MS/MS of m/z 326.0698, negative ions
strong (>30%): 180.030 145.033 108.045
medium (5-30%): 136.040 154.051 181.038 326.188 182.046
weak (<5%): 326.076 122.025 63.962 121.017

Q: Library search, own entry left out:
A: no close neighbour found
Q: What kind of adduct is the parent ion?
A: [M-H]-
Q: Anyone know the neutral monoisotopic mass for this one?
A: 327.0777
Q: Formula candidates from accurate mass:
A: C17H14ClN3O2 (-1.2 ppm), C14H17NO6S (-1.8 ppm), C11H14F4N3O2P (+3.4 ppm), C14H15ClFN3O3 (-4.6 ppm); 32 CHNOPSFCl formulas within 5 ppm
Q: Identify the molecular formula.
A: C14H17NO6S
Q: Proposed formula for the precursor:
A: C14H16NO6S-
Q: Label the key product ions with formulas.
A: 180.030 C8H6NO4-; 154.051 C7H8NO3-; 145.033 C6H9O2S-; 136.040 C7H6NO2-; 108.045 C6H6NO-
Q: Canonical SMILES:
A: COc1cc(C(=O)O)cc(NS(=O)(=O)C2=CCCCC2)c1O
Q: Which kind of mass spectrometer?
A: Orbitrap ID-X
Q: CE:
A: NCE 30
